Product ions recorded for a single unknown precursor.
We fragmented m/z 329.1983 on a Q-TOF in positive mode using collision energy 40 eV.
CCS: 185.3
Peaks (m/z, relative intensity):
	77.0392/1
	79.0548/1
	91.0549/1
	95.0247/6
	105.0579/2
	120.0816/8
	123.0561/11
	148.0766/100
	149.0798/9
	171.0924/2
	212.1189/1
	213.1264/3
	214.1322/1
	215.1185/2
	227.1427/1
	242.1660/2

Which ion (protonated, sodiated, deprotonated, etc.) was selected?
[M+H]+
Mass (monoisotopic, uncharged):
328.1899
Precursor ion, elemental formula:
C18H25N4O2+
Neutral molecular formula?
C18H24N4O2
Calculate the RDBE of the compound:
9
Report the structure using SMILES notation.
n1(CC)cc(C2CN(C(=O)c3ccc(N(C)C)cc3)CCO2)cn1
